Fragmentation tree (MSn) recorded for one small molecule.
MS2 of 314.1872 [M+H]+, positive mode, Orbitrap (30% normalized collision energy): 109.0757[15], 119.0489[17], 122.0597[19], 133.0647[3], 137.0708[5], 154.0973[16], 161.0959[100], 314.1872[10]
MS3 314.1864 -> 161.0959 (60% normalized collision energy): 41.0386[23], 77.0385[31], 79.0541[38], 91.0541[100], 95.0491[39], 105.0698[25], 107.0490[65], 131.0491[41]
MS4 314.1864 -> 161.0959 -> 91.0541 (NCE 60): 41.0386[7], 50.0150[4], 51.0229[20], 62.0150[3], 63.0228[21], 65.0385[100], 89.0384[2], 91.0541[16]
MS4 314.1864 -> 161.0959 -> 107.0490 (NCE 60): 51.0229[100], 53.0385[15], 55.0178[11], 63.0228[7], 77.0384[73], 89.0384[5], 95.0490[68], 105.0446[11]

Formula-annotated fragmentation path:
C18H24N3O2+ -(C7H11N3O)-> C11H13O+ -(C4H6O)-> C7H7+
C18H24N3O2+ -(C7H11N3O)-> C11H13O+ -(C4H6)-> C7H7O+
Which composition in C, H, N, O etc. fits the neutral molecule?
C18H23N3O2
Structure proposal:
Cc1n[nH]c(C)c1CC(=O)NC1CC(C)(C)Oc2ccccc21
